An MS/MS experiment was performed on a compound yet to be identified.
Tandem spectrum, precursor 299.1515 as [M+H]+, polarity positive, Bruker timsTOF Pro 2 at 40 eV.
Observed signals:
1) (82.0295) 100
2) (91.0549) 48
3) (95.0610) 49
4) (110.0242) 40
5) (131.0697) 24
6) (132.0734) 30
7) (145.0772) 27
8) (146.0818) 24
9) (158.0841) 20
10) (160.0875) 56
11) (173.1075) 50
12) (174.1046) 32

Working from [M+H]+: M = 299.1515 - 1.0073 = 298.1442 Da.
Mass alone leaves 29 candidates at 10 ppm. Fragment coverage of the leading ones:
C13H19FN4O3 +0.4 ppm, 94%
C14H23N2O3P -1.4 ppm, 78%
C16H18N4O2 +4.2 ppm, 94%
C13H22N4O2S -7.1 ppm, 94%
Coverage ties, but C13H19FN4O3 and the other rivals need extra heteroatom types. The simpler C16H18N4O2 is right (+4.2 ppm; RDBE 10).
Sub-formulas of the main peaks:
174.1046 C10H12N3+, loss of C6H7NO2
173.1075 C11H13N2+, loss of C5H6N2O2
160.0875 C9H10N3+, loss of C7H9NO2
110.0242 C5H4NO2+, loss of C11H15N3
95.0610 C5H7N2+, loss of C11H12N2O2
91.0549 C7H7+, loss of C9H12N4O2
82.0295 C4H4NO+, loss of C12H15N3O
Substructure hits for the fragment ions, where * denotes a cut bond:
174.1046 *N1C2C=C(c3ccnn3*)CC1CC2
173.1075 *C1C=C(c2ccnn2C)CC(*)CC1
110.0242 *C(=O)c1cc(C)no1
82.0295 *c1cc(C)no1
Spectrum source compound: Cc1cc(C(=O)N2C3C=C(c4ccnn4C)CC2CC3)on1, C16H18N4O2.
